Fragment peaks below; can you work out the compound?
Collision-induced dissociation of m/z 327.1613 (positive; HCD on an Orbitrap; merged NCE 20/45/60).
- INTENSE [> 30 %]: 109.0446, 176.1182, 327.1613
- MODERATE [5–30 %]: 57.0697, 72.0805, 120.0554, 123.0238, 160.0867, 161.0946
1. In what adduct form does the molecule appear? [M+H]+
2. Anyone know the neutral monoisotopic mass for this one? 326.1543
3. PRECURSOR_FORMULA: C18H20FN4O+
4. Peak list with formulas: 176.1182 C10H14N3+, 161.0946 C9H11N3+, 160.0867 C9H10N3+, 120.0554 C6H6N3+, 109.0446 C7H6F+, 57.0697 C4H9+
5. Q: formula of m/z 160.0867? C9H10N3+
6. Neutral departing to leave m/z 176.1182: C8H6FNO
7. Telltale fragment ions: 109.0446 = fluorobenzyl; 57.0697 = butyl cation
8. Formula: C18H19FN4O
9. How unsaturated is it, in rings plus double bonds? 11
10. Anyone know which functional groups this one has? amide; benzene ring; imidazole; aryl fluoride
11. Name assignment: 2-tert-butyl-N-[(2-fluorophenyl)methyl]imidazo[1,2-b]pyridazine-6-carboxamide
12. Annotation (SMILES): CC(C)(C)c1cn2nc(C(=O)NCc3ccccc3F)ccc2n1
